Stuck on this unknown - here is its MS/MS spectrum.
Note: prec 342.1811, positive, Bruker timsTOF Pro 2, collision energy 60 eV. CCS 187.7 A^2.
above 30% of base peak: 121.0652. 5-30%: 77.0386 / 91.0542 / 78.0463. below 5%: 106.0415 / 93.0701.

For [M+H]+ the neutral molecule weighs 342.1811 - 1.0073 = 341.1738.
A 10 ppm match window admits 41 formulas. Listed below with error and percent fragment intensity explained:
C17H25F2N3S +0.3 ppm, 100%
C19H23N3O3 -0.3 ppm, 100%
C15H19N9O +7.5 ppm, 100%
C17H20FN7 -7.6 ppm, 100%
C15H27N5S2 +8.9 ppm, 100%
Tie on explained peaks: C19H23N3O3 vs C15H19N9O. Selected C19H23N3O3 at -0.3 ppm, RDBE 10.
The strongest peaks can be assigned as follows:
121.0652 C8H9O+, loss of C11H15N3O2; methoxybenzyl
91.0542 C7H7+, loss of C12H17N3O3; benzyl/tropylium
78.0463 C6H6+, loss of C13H18N3O3
77.0386 C6H5+, loss of C13H19N3O3; phenyl
Substructure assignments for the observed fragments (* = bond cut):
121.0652 *Cc1ccc(OC)cc1
91.0542 *Cc1ccc(*)cc1
ID: c1cc(CN(C)CC(=O)Nc2ccc(NC(C)=O)cc2)ccc1OC  FORMULA: C19H23N3O3
